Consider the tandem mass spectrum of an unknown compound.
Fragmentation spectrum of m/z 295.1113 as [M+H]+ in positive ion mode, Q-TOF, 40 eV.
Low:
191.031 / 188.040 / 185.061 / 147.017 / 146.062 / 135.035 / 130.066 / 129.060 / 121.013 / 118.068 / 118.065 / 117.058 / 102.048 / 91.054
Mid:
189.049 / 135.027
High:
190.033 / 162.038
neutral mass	294.1038
precursor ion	C14H19N2O3S+
fragments	190.033 C10H8NOS+; 189.049 C10H9N2S+; 162.038 C9H8NS+
formula	C14H18N2O3S
rdbe	7
groups	amide, alcohol, methoxy, thiophene
smiles	COCC(CO)NC(=O)c1c[nH]cc1-c1ccc(C)s1
